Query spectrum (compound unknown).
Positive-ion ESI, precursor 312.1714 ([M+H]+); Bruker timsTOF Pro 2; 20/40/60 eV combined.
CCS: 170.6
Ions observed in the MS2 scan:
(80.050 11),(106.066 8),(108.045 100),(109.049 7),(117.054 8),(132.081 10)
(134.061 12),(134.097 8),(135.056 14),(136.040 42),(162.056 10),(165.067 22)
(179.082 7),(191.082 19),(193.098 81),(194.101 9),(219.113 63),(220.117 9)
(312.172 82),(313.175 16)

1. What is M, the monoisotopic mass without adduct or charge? 311.1634
2. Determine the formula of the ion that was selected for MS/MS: C18H22N3O2+
3. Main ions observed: 219.113 C12H15N2O2+; 193.098 C10H13N2O2+; 108.045 C6H6NO+
4. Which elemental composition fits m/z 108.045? C6H6NO+
5. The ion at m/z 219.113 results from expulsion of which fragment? C6H7N
6. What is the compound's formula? C18H21N3O2
7. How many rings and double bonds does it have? 10
8. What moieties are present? amide; phenol; aniline nitrogen; benzene ring; pyridine
9. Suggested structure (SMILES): Cc1cc(O)nc(C(=O)N2CCCN(c3ccccc3)CC2)c1
